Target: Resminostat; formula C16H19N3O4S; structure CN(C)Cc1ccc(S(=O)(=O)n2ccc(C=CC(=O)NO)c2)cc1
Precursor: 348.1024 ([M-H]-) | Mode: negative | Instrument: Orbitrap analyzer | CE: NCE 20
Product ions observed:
BEGIN PEAKS
mz=107.037, abundance=45
mz=118.029, abundance=35
mz=119.037, abundance=88
mz=122.024, abundance=23
mz=132.033, abundance=207
mz=132.082, abundance=31
mz=133.040, abundance=201
mz=149.035, abundance=136
mz=150.043, abundance=1000
mz=151.051, abundance=133
mz=168.996, abundance=77
mz=196.043, abundance=627
mz=198.059, abundance=655
mz=214.054, abundance=42
mz=289.100, abundance=30
mz=348.101, abundance=23
END PEAKS
